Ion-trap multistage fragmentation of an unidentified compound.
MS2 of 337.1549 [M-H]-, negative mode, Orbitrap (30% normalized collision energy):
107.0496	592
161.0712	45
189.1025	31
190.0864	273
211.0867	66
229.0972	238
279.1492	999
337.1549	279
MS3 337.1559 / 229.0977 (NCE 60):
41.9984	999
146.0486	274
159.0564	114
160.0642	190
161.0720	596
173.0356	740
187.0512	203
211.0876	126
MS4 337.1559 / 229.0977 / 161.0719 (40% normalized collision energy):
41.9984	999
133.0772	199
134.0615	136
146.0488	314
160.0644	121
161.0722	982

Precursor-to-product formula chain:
C20H21N2O3-, minus C7H8O gives C13H13N2O2-, minus C4H4O gives C9H9N2O-
1. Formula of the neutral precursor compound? C20H22N2O3
2. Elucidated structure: Cc1ccc(NC(=O)COc2ccccc2C)cc1NC(=O)C1CC1
3. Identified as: N-(2-methyl-5-{[(2-methylphenoxy)acetyl]amino}phenyl)cyclopropanecarboxamide
